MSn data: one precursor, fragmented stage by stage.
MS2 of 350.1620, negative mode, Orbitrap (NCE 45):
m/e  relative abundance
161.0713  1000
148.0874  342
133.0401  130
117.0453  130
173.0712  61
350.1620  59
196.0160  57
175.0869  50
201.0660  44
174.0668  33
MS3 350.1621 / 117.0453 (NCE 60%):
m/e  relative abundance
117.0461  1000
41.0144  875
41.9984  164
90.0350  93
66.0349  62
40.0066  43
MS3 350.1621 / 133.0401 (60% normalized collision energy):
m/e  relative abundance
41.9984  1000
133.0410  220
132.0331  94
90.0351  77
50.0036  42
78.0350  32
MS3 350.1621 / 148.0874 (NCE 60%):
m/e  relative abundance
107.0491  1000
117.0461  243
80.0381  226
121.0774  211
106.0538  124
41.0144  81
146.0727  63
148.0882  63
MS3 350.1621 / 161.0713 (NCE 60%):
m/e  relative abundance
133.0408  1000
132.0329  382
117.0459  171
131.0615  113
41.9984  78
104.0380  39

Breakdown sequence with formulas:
C19H20N5O2-, minus C12H15N3O2 gives C7H5N2-
C19H20N5O2-, minus C12H15N3O gives C7H5N2O-
C19H20N5O2-, minus C11H10N2O2 gives C8H10N3-
C19H20N5O2-, minus C10H11N3O gives C9H9N2O-
{"adduct": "[M-H]-", "formula": "C19H21N5O2", "smiles": "c1(NC(=O)Cn2c(=O)n(CC)c3ccccc32)cnc(CC2CC2)nc1"}
